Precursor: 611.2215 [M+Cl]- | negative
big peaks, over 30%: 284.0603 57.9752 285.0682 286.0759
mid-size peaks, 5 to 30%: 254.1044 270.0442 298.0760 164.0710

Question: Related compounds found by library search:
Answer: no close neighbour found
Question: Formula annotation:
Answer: C30H36N6O4S
Question: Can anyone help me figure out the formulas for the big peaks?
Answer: 254.1044 C13H12N5O-
Question: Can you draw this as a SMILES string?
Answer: CCOC(=O)c1cccc(NC(=O)CCCCCCCSc2nnc(Cc3nn(C)c(=O)c4ccccc34)n2C)c1
Question: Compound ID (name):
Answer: IL-15-IN-1
Question: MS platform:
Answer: Orbitrap ID-X
Question: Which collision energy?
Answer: 60% (normalized)
